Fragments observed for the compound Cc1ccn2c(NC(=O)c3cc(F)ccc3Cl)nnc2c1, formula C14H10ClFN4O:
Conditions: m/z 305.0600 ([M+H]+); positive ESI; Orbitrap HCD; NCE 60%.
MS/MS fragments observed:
93.0570 | 27; 108.0678 | 26; 111.0237 | 63; 112.0315 | 36; 147.0004 | 49; 149.0818 | 29 = C7H9N4+; 156.9847 | 1000 = C7H3ClFO+; 156.9963 | 185
